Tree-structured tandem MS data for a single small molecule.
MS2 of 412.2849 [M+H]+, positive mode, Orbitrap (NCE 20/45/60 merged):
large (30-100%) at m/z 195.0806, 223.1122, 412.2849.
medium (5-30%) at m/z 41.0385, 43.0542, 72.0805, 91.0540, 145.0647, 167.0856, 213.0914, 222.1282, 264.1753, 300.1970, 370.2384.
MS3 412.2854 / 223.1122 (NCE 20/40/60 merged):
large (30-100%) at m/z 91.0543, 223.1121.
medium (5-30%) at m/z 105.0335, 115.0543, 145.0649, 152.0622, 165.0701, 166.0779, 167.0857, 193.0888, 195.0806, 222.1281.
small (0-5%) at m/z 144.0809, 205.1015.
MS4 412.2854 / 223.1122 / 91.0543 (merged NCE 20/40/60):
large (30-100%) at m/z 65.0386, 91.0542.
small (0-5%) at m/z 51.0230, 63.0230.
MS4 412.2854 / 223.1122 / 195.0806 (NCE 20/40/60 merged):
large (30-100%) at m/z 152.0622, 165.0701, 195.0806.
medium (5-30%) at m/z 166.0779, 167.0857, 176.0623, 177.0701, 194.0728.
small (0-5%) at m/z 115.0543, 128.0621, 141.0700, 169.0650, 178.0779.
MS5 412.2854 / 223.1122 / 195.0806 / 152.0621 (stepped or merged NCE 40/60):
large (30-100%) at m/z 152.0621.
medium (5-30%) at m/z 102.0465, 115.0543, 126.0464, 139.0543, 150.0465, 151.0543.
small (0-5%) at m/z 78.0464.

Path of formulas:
C26H38NO3+, minus C10H23NO2 gives C16H15O+, minus C9H8O gives C7H7+
C26H38NO3+, minus C10H23NO2 gives C16H15O+, minus C2H4 gives C14H11O+, minus C2H3O gives C12H8+
{"formula": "C26H37NO3", "class": "Diphenylmethanes", "smiles": "CC(C)C(=O)Oc1ccc(CO)cc1C(CCN(C(C)C)C(C)C)c1ccccc1", "name": "Fesoterodine"}
